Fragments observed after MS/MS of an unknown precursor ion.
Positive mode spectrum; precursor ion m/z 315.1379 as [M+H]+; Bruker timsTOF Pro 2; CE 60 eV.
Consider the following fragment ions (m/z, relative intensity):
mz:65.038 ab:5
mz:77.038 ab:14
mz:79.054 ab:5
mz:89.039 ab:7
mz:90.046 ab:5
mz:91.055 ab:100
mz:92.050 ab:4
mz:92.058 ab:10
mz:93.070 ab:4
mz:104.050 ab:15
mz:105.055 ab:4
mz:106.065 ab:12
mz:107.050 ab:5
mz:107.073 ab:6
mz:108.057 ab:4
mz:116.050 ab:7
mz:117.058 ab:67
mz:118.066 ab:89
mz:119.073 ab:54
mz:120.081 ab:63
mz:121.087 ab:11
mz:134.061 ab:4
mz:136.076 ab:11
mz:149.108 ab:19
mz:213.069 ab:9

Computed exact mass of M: 314.1300. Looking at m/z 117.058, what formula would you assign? C8H7N+. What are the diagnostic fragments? 77.038 = phenyl. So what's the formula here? C14H22N2O4S. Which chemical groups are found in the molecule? ester; methoxy; aniline nitrogen; sulfonamide; benzene ring. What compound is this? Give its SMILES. COC(=O)CNc1cc(S(=O)(=O)N(C)C(C)C)ccc1C.
